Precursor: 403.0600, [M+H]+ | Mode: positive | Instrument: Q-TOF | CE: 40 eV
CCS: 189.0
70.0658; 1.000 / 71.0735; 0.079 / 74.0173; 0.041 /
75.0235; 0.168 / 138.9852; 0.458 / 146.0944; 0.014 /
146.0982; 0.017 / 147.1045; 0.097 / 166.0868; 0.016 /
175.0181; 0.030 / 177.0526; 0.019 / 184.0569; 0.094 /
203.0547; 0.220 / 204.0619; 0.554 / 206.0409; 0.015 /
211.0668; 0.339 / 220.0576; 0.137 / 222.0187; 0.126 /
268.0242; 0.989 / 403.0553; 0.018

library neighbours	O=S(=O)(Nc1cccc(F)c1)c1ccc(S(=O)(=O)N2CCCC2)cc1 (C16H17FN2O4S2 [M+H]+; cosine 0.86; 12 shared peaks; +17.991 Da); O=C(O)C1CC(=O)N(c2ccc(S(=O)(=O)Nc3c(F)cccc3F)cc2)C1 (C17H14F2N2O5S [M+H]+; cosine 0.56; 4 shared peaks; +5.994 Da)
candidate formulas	C11H11F5N6O3S (-1.6 ppm), C16H16F2N2O4S2 (+1.9 ppm), C11H17ClF2N6O2S2 (+4.0 ppm), C17H17F2O5PS (+6.2 ppm); 259 CHNOPSFCl formulas within 10 ppm
formula	C16H16F2N2O4S2
fragments	268.0242 C12H8F2NO2S+; 138.9852 C6H3O2S+; 71.0735 C4H9N+; 70.0658 C4H8N+
diagnostic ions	70.0658 = pyrrolinium (proline/pyrrolidine immonium)
smiles	O=S(=O)(Nc1cc(F)cc(F)c1)c1ccc(S(=O)(=O)N2CCCC2)cc1
name	N-(3,5-difluorophenyl)-4-(pyrrolidine-1-sulfonyl)benzene-1-sulfonamide
